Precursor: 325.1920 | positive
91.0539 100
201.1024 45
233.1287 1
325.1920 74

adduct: [M+H]+
neutral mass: 324.1838
formula: C20H24N2O2
fragments: 201.1024 C12H13N2O+; 91.0539 C7H7+
smiles: O=C(CCC1CCCC1)Nc1ncccc1OCc1ccccc1
instrument: Orbitrap ID-X
collision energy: NCE 20
